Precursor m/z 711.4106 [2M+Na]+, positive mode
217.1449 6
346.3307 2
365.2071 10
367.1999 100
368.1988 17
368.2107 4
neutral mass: 344.2100
formula: C20H28N2O3
instrument: Bruker timsTOF Pro 2
collision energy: 40 eV
ccs: 271.6
